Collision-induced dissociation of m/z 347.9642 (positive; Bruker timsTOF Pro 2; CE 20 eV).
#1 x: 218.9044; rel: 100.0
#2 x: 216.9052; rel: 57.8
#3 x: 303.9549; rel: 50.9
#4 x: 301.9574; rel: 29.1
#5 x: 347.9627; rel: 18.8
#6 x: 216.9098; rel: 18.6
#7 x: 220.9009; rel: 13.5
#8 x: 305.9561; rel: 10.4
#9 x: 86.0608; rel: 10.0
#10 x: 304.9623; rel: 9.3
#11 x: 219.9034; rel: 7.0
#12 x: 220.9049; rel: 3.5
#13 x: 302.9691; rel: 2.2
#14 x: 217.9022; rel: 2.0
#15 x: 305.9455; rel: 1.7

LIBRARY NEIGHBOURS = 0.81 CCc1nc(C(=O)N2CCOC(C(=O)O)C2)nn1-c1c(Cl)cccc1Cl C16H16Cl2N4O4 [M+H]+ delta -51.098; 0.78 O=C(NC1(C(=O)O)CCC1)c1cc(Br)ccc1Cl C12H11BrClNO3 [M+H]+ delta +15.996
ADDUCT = [M+H]+
FORMULA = C12H11BrClNO4
GROUPS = carboxylic acid; amide; benzene ring; morpholine; aryl chloride; aryl bromide
SMILES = O=C(O)C1CN(C(=O)c2cc(Br)ccc2Cl)CCO1
